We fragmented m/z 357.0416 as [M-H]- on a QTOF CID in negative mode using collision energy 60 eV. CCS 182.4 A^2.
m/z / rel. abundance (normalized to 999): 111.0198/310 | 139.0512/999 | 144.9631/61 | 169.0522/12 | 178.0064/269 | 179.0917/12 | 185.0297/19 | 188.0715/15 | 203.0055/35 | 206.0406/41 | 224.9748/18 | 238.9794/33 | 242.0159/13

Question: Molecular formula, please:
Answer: C15H16Cl2N2O4
Question: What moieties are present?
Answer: carboxylic acid; amide; benzene ring; pyrrolidine; aryl chloride
Question: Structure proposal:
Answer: O=C(O)CCNC(=O)C1CCCN1C(=O)c1cc(Cl)cc(Cl)c1
